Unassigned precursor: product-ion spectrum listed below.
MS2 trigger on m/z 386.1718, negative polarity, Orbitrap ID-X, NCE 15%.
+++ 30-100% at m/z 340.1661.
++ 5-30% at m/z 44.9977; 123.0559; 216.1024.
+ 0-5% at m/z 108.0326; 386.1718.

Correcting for [M+HCOO]-, the parent compound comes out at 386.1718 - 44.9982 = 341.1736 Da.
Mass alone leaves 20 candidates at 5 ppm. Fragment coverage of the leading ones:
C9H21F2N9O3 +0.2 ppm, 100%
C17H25F2N3S -0.4 ppm, 100%
C19H23N3O3 -1.0 ppm, 100%
Candidate C19H23N3O3 preferred (-1.0 ppm, RDBE 10); candidates such as C9H21F2N9O3 achieve the same coverage only with more heteroatom kinds.
Consistent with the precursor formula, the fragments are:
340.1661 C19H22N3O3-, loss of formic acid from the adduct (CH2O2)
216.1024 C13H14NO2-, loss of C7H10N2O3
123.0559 C6H7N2O-, loss of C14H17NO4
Likely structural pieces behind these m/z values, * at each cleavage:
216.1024 *C(=O)NC(CC1CCOC1)c1ccccc1
123.0559 *Nc1ccc(OC)nc1
All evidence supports C19H23N3O3 with the connectivity COc1ccc(NC(=O)NC(CC2CCOC2)c2ccccc2)cn1.
